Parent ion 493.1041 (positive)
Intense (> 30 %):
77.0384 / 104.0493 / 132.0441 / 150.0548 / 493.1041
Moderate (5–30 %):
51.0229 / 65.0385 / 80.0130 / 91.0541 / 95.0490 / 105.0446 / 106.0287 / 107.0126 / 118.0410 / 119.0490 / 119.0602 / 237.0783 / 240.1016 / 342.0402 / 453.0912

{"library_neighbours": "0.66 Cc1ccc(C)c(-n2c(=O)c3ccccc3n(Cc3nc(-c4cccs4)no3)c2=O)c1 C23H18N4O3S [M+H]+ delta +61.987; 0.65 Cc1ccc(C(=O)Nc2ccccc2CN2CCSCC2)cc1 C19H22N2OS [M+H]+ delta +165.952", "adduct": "[M+H]+", "formula": "C23H19F3N2O5S", "fragments": "150.0548 C8H8NO2+, 132.0441 C8H6NO+, 119.0490 C8H7O+, 107.0126 C6H3O2+, 104.0493 C7H6N+, 91.0541 C7H7+, 77.0384 C6H5+, 65.0385 C5H5+", "groups": "amide; sulfonamide; benzene ring; trifluoromethyl", "smiles": "O=C(Nc1ccc2c(c1)OCCO2)c1ccc(CNS(=O)(=O)c2cccc(C(F)(F)F)c2)cc1", "instrument": "Orbitrap ID-X, MSn scans merged into one pseudo-MS2", "collision_energy": "NCE 20/40/45/60 merged"}
